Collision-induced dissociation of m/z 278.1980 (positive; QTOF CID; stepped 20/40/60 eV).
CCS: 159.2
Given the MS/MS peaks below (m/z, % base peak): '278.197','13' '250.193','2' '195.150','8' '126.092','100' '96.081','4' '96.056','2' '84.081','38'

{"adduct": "[M+H]+", "neutral_mass": "277.1903", "precursor_ion": "C14H24N5O+", "fragments": "195.150 C11H19N2O+, 126.092 C7H12NO+, 96.081 C6H10N+, 84.081 C5H10N+", "formula": "C14H23N5O", "rdbe": "6", "groups": "amide; tertiary amine; pyrrolidine", "smiles": "c1nnn(C)c1CN1CCCC1CN(C(C)=O)C1CC1"}
